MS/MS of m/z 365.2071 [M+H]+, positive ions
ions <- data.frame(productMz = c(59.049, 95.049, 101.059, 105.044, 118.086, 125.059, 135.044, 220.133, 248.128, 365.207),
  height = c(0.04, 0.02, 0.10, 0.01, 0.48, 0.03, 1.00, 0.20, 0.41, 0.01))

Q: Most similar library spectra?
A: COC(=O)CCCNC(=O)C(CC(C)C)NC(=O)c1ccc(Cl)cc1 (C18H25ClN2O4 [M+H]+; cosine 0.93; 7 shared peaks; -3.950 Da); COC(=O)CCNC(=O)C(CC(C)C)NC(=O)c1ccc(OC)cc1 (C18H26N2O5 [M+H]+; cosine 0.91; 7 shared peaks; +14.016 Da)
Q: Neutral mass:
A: 364.1998
Q: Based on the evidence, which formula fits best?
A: C19H28N2O5
Q: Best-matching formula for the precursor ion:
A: C19H29N2O5+
Q: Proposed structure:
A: CC(C)CC(NC(=O)c1ccc(OC)cc1)C(=O)NCCCC(=O)OC
Q: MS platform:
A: Orbitrap ID-X
Q: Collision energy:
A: stepped or merged NCE 15/20/60
